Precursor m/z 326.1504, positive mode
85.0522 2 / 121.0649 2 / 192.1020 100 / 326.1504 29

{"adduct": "[M+H]+", "neutral_mass": "325.1426", "candidate_formulas": "C18H19N3O3 (+1.5 ppm), C12H25Cl2N5O (-1.5 ppm), C13H20ClN7O (+4.1 ppm); 18 CHNOPSFCl formulas within 5 ppm", "formula": "C18H19N3O3", "groups": "amide; benzene ring; furan; pyrazole", "smiles": "Cc1ccccc1OCC(=O)NCCn1cc(-c2ccco2)cn1", "instrument": "Orbitrap ID-X", "collision_energy": "NCE 20"}
